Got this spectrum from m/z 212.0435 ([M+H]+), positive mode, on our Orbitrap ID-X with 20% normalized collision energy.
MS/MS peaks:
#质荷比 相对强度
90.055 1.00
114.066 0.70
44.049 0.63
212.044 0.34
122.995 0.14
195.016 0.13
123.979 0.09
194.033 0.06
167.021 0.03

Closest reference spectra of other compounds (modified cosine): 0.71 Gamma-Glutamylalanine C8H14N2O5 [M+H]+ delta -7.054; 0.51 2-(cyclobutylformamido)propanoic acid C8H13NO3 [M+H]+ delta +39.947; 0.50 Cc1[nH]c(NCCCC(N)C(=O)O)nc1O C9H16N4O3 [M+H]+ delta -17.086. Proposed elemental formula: C4H10N3O5P. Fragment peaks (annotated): 195.016 C4H8N2O5P+, 194.033 C4H9N3O4P+, 167.021 C3H8N2O4P+, 122.995 CH4N2O3P+, 114.066 C4H8N3O+, 90.055 C3H8NO2+, 44.049 C2H6N+. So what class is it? Amino acids, peptides, and analogues. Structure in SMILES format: C(N)(=NP(=O)(O)O)N(C)CC(=O)O. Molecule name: Phosphocreatine. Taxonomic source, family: Hominidae.
